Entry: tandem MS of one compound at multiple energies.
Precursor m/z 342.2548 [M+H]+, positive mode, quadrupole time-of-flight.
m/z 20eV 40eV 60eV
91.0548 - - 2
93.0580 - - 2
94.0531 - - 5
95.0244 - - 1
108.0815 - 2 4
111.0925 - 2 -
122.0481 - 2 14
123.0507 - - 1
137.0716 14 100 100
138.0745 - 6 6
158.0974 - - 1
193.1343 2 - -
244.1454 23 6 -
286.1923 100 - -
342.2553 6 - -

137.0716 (C7H9N2O+) becomes the base peak at high energy, while 286.1923 (C17H24N3O+) holds that role at low energy.
Question: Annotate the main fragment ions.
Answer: 286.1923 C17H24N3O+; 244.1454 C14H18N3O+; 137.0716 C7H9N2O+
Question: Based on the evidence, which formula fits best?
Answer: C21H31N3O
Question: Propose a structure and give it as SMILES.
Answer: Cc1cccc(C(C)C)c1NC(=O)c1cc(C(C)C)n(C(C)(C)C)n1
